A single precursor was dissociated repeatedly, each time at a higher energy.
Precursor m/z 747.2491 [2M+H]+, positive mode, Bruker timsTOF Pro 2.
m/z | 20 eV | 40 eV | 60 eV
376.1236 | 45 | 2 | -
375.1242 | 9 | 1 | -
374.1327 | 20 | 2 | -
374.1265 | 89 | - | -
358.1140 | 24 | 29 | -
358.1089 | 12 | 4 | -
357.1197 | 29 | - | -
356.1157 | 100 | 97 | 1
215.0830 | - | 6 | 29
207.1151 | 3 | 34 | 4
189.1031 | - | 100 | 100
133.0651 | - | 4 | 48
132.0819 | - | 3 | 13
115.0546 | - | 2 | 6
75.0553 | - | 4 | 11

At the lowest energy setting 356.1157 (C19H19ClN3O2+) is the base peak; at the highest, 189.1031 (C11H13N2O+) is.
FORMULA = C19H20ClN3O3
NAME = 2-({[(4-chlorophenyl)methyl]carbamoyl}amino)-N-(2-hydroxy-2,3-dihydro-1H-inden-1-yl)acetamide
SMILES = Clc1ccc(CNC(=O)NCC(=O)NC2c3ccccc3CC2O)cc1
